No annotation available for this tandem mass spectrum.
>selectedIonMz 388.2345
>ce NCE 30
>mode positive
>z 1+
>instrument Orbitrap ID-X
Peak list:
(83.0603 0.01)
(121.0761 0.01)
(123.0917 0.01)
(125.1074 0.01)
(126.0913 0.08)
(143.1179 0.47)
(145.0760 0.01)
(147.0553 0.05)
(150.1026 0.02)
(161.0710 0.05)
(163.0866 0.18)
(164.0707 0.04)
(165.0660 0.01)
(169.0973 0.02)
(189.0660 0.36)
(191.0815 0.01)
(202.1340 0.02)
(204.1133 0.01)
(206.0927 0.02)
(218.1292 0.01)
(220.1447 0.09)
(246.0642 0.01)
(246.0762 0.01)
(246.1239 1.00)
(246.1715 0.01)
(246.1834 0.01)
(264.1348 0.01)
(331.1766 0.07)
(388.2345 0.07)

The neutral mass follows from [M+H]+ as 388.2345 - 1.0073 = 387.2272 Da.
With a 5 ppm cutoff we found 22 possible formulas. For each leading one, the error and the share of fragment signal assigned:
C11H31FN9O3P +0.2 ppm, 86%
C20H29N5O3 +0.5 ppm, 100%
C15H32F3N5OS -1.9 ppm, 76%
C17H33ClF3N3O +2.1 ppm, 76%
C15H30ClN9O +2.7 ppm, 92%
Of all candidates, C20H29N5O3 explains the product ions best (+0.5 ppm, RDBE 9).
Fragment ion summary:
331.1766 C17H23N4O3+, loss of C3H7N
246.1239 C13H16N3O2+, loss of C7H14N2O
220.1447 C12H18N3O+, loss of C8H12N2O2
189.0660 C10H9N2O2+, loss of C10H21N3O
163.0866 C9H11N2O+, loss of C11H19N3O2
161.0710 C9H9N2O+, loss of C11H21N3O2
147.0553 C8H7N2O+, loss of C12H23N3O2
143.1179 C7H15N2O+, loss of C13H15N3O2
126.0913 C7H12NO+, loss of C13H18N4O2
Annotated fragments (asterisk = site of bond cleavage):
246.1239 *C(=O)C1CCC(=O)N(C2CC2)C1c1cncn1C
220.1447 *C1CCC(=O)N(C2CC2)C1c1cncn1C
143.1179 *N1CCCC(CC(N)=O)C1
The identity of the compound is Cn1cncc1C1C(C(=O)N2CCCC(CC(N)=O)C2)CCC(=O)N1C1CC1, formula C20H29N5O3.
